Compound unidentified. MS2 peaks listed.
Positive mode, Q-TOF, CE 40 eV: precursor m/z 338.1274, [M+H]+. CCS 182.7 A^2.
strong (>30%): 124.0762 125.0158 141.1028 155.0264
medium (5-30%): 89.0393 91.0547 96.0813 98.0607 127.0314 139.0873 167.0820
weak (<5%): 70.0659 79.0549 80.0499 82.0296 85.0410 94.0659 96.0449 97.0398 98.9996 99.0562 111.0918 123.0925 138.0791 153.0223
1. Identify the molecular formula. C16H20ClN3O3
2. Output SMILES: COc1ccc(Cl)cc1CNC(=O)N1CCCC2C(=O)NCC21
3. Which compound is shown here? (4aR,7aS)-N-[(5-chloro-2-methoxyphenyl)methyl]-5-oxo-octahydro-1H-pyrrolo[3,4-b]pyridine-1-carboxamide
